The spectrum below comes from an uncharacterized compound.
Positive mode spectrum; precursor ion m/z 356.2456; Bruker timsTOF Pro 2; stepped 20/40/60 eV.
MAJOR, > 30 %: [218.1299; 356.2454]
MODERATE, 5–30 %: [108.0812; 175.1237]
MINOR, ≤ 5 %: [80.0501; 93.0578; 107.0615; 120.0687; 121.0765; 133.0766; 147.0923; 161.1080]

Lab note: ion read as [M+H]+, so M = 356.2456 - 1.0073 = 355.2383 Da.
Against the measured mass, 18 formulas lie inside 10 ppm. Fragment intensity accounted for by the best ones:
C17H30FN5O2 -0.1 ppm, 33%
C12H31ClFN9 +2.3 ppm, 67%
C20H29N5O +3.1 ppm, 97%
Of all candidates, C20H29N5O explains the product ions best (+3.1 ppm, RDBE 9).
Fragment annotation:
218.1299 C12H16N3O+, loss of C8H14N2
175.1237 C11H15N2+, loss of C9H15N3O
108.0812 C7H10N+, loss of C13H20N4O
107.0615 C6H7N2+, loss of C14H23N3O
80.0501 C5H6N+, loss of C15H24N4O
Compound: 3-[(1-ethyl-1H-pyrrol-3-yl)methyl]-3-methyl-1-{[1-(pyridin-4-yl)piperidin-4-yl]methyl}urea. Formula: C20H29N5O. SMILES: c1c(CN(C)C(=O)NCC2CCN(c3ccncc3)CC2)ccn1CC.
